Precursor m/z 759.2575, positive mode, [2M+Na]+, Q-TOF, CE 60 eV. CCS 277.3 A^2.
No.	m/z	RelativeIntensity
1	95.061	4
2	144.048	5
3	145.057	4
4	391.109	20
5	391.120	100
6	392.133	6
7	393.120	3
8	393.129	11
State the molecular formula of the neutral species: C16H24N4O2S2
Elucidated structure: CN1CCN(S(=O)(=O)c2ccc(C(C)(C)C)s2)CC1c1ncc[nH]1
